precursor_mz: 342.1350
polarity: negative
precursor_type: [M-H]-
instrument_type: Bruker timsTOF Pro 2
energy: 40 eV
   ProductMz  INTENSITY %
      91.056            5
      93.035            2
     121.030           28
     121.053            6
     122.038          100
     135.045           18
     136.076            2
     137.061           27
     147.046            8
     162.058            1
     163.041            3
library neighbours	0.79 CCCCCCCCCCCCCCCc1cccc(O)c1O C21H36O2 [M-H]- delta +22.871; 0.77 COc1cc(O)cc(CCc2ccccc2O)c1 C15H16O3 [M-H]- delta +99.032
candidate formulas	C19H21NO5 (+0.9 ppm), C14H21F4NO4 (+4.7 ppm), C9H20ClF2N9O (-7.2 ppm); 54 CHNOPSFCl formulas within 10 ppm
formula	C19H21NO5
fragments	137.061 C8H9O2-, 122.038 C7H6O2-, 121.030 C7H5O2-
smiles	COc1cc(C)ccc1OCC(=O)NCCc1ccc(C(=O)O)cc1
